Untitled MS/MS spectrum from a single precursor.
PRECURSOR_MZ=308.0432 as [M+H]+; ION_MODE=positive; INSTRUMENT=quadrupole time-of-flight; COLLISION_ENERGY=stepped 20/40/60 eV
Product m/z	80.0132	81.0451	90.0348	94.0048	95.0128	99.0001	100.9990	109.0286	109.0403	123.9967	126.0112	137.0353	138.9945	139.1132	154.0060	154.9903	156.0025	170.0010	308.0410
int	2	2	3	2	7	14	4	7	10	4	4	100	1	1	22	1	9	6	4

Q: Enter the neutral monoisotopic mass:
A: 307.0360
Q: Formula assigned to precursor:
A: C13H11ClN3O4+
Q: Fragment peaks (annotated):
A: 170.0010 C7H5ClNO2+, 154.0060 C7H5ClNO+, 137.0353 C6H5N2O2+, 126.0112 C6H5ClN+, 123.9967 C6H3ClN+, 109.0403 C5H5N2O+
Q: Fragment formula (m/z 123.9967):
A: C6H3ClN+
Q: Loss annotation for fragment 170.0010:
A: C6H6N2O2
Q: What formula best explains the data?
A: C13H10ClN3O4
Q: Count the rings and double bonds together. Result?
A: 10
Q: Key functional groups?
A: carboxylic acid, amide, benzene ring, aryl chloride
Q: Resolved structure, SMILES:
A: Cn1nc(C(=O)Nc2cc(Cl)cc(C(=O)O)c2)ccc1=O
